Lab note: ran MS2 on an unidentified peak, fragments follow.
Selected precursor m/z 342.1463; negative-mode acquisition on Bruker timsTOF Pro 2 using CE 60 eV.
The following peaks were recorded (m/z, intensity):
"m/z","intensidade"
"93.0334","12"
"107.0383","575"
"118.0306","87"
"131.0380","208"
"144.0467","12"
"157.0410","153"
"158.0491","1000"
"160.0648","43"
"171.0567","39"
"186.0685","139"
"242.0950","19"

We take [M-H]-, so the intact neutral weighs 342.1463 + 1.0073 = 343.1536 Da.
Mass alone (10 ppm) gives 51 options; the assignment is C18H21N3O4, error +1.1 ppm, RDBE 10.
Fragments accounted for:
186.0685 C10H8N3O-, loss of C8H12O3
171.0567 C10H7N2O-, loss of C8H13NO3
160.0648 C9H8N2O-, loss of C9H12NO3
158.0491 C9H6N2O-, loss of C9H14NO3
157.0410 C9H5N2O-, loss of C9H15NO3
118.0306 C7H4NO-, loss of C11H16N2O3
107.0383 C6H5NO-, loss of C12H15N2O3
Interpreted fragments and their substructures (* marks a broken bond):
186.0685 *NCc1ccn(-c2ccc(O*)cc2)n1
171.0567 *c1ccn(-c2ccc(OC)cc2)n1
160.0648 *Oc1ccc(-n2ccc(*)n2)cc1
158.0491 *Oc1ccc(-n2ccc(*)n2)cc1
Answer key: rac-(1R,3S)-3-({[1-(4-methoxyphenyl)-1H-pyrazol-3-yl]methyl}carbamoyl)cyclopentane-1-carboxylic acid (C18H21N3O4); SMILES C1CC(C(=O)O)CC1C(=O)NCc1ccn(-c2ccc(OC)cc2)n1
